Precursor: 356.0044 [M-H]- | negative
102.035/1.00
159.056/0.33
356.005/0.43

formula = C16H12BrN3O2
fragments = 159.056 C9H7N2O-, 102.035 C7H4N-
smiles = Cn1nc(C(=O)Nc2ccc(Br)cc2)c2ccccc2c1=O
instrument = Bruker timsTOF Pro 2
collision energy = stepped 20/40/60 eV
ccs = 178.3
